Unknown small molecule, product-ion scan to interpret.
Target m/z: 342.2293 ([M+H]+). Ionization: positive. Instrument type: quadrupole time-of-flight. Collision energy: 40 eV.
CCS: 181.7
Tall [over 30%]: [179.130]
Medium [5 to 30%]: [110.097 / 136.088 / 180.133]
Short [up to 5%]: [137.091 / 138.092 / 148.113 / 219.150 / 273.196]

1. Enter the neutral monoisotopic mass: 341.2216
2. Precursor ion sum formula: C19H28N5O+
3. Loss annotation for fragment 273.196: C2H3N3
4. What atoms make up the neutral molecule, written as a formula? C19H27N5O
5. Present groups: amide, tertiary amine, benzene ring, piperidine
6. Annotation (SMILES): O=C(CN1CCCC(Cn2cncn2)C1)NCCCc1ccccc1
